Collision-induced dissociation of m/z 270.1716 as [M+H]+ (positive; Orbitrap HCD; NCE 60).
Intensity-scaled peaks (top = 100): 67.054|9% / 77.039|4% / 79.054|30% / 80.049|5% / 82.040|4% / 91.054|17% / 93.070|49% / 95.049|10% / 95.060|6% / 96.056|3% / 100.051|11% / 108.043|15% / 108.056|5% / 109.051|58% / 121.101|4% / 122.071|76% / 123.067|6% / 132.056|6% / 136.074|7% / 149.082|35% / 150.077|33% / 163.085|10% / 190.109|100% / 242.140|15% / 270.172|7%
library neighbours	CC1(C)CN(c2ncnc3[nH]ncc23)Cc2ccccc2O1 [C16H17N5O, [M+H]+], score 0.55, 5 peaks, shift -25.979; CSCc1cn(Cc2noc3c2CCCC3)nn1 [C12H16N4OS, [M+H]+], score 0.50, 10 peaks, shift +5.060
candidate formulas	C15H19N5 (+1.0 ppm), C12H20FN5O (-3.2 ppm), C7H23N7O2S (+3.5 ppm); 4 CHNOPSFCl formulas within 5 ppm
formula	C15H19N5
fragments	190.109 C9H12N5+; 150.077 C6H8N5+; 93.070 C7H9+; 91.054 C7H7+; 79.054 C6H7+
smiles	Cc1nc(NCC2CC3C=CC2CC3)cc2nncn12
